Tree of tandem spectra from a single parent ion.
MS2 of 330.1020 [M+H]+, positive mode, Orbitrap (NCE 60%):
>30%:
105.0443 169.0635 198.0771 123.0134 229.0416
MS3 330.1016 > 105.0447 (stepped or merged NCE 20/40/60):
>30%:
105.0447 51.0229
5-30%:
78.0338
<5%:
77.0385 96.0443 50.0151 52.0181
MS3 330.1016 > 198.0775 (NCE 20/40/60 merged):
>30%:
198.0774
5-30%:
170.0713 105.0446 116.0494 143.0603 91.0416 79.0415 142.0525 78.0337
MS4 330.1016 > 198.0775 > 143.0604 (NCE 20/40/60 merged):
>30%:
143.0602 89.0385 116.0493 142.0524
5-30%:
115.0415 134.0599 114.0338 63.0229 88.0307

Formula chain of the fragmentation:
C15H16N5O2S+ -(C5H8O2S)-> C10H8N5+ -(CHN3)-> C9H7N2+
FORMULA: C15H15N5O2S
SMILES: CCOC(=O)C(C)Sc1ccc2nnc(-c3cccnc3)n2n1
